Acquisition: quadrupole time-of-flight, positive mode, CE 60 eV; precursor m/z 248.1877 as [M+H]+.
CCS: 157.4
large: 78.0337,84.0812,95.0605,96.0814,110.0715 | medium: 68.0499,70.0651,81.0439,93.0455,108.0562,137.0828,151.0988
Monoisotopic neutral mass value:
247.1797
Precursor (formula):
C13H22N5+
Annotation, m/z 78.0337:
C5H4N+
Any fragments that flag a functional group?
70.0651 = pyrrolinium (proline/pyrrolidine immonium)
Formula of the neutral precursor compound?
C13H21N5
Notes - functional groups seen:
tertiary amine, aniline nitrogen, pyrrolidine
Which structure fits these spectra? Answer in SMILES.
Cc1nnc(N2CCC(N3CCCC3)C2)nc1C
